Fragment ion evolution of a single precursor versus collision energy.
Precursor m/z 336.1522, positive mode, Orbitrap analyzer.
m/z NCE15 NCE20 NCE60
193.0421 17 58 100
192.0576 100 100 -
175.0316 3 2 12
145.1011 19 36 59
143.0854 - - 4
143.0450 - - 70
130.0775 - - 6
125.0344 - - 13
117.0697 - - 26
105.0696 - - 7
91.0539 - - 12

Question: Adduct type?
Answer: [M+H]+
Question: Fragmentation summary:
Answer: 192.0576 C6H8F2N3O2+, 175.0316 C6H5F2N2O2+, 145.1011 C11H13+, 125.0344 C5H5N2O2+, 117.0697 C9H9+, 91.0539 C7H7+
Question: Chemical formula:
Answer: C17H19F2N3O2
Question: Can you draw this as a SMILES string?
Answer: Cn1nc(C(=O)NC2(C)CCCc3ccccc32)cc1OC(F)F
